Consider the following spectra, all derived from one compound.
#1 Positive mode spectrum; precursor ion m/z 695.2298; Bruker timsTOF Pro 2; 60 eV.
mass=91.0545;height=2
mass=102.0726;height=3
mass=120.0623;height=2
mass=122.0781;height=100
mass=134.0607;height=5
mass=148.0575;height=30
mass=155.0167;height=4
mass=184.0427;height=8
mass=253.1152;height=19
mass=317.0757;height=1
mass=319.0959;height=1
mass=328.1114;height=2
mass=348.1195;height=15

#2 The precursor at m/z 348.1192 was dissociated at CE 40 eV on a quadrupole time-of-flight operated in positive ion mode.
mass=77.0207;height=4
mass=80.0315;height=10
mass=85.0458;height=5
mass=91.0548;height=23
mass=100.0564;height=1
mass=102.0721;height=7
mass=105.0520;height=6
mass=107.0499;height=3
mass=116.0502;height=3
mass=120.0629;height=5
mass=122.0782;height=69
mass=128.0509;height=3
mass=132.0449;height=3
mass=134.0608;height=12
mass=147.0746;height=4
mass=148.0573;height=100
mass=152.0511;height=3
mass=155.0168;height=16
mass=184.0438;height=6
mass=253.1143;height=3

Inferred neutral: 347.1113 from 695.2298 as [2M+H]+; 347.1119 from 348.1192 as [M+H]+
Formula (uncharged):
C14H19F2N3O3S
Major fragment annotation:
from the [2M+H]+ precursor, 184.0427 C8H10NO2S+; 148.0575 C6H8F2NO+; 122.0781 C5H10F2N+; 102.0726 C5H9FN+
SMILES:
CNS(=O)(=O)c1cccc(CNC(=O)N2CCCC2C(F)F)c1
